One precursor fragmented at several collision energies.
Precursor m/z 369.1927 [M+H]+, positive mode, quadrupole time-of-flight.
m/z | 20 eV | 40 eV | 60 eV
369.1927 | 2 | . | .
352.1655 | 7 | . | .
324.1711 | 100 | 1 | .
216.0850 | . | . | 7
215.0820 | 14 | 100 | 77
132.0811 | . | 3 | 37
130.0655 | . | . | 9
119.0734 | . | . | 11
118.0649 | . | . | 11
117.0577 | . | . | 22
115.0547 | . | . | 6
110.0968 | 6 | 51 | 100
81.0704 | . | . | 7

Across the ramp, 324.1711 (C19H22N3O2+) is the base peak at the low end and 110.0968 (C7H12N+) at the high end.
Q: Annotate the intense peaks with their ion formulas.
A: 324.1711 C19H22N3O2+, 215.0820 C12H11N2O2+, 119.0734 C8H9N+, 118.0649 C8H8N+, 117.0577 C8H7N+, 110.0968 C7H12N+
Q: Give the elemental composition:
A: C20H24N4O3
Q: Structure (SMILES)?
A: CCc1ccccc1-n1cc(O)c(C(=O)N2CC3CCCC3C2C(N)=O)n1
